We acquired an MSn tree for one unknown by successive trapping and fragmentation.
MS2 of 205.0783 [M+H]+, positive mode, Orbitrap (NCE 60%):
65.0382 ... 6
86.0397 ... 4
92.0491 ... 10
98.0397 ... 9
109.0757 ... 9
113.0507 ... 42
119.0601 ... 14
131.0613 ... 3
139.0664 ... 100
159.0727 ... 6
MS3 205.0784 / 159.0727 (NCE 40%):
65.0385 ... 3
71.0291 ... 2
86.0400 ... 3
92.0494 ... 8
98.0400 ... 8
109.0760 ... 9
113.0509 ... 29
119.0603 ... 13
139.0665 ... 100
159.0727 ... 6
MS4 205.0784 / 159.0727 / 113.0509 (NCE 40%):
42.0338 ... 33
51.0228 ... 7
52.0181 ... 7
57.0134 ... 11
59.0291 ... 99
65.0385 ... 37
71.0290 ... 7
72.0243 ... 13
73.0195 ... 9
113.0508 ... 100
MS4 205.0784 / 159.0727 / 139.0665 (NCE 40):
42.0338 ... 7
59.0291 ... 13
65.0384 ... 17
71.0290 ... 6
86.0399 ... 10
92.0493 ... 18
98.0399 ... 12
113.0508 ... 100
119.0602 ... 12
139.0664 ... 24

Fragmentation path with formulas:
C8H11F2N2O2+, minus CH2O2 gives C7H9F2N2+, minus C2H3F gives C5H6FN2+
C8H11F2N2O2+, minus CH2O2 gives C7H9F2N2+, minus FH gives C7H8FN2+
Formula: C8H10F2N2O2
Smiles: Cc1cc(C(F)F)nn1C(C)C(=O)O
